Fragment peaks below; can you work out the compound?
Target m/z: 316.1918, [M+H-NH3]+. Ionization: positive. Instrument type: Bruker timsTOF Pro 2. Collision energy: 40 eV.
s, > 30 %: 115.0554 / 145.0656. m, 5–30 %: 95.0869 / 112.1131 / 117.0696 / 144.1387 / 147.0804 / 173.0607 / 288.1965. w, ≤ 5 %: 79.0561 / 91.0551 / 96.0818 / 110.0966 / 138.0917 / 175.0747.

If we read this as [M+H-NH3]+, the neutral should be 316.1918 + 16.0193 = 332.2111 Da.
Exam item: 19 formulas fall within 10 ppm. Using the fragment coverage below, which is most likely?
C19H28N2O3 +3.3 ppm, 99%
C14H26F2N6O -7.7 ppm, 49%
C12H25FN8O2 +7.9 ppm, 54%
C16H30ClFN4 -9.7 ppm, 51%
C19H28N2O3 is favoured by the fragmentation data (+3.3 ppm; RDBE 7).
Reading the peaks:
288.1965 C18H26NO2+, loss of carbon monoxide (CO)
173.0607 C11H9O2+, loss of C8H17NO
147.0804 C10H11O+, loss of C9H15NO2
145.0656 C10H9O+, loss of C9H17NO2
144.1387 C8H18NO+, loss of C11H8O2
115.0554 C9H7+, loss of C10H19NO3
112.1131 C7H14N+, loss of C12H12O3
Fragment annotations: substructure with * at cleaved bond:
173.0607 *C(=O)C1(*)CCc2c(OC)cccc21
147.0804 *C1(*)CCc2c(OC)cccc21
145.0656 *C1(*)CCc2c(OC)cccc21
144.1387 *N1CCC(CCOC)CC1
The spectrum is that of 4-methoxy-1-[4-(2-methoxyethyl)piperidine-1-carbonyl]-2,3-dihydro-1H-inden-1-amine, C19H28N2O3, SMILES COCCC1CCN(C(=O)C2(N)CCc3c(OC)cccc32)CC1.
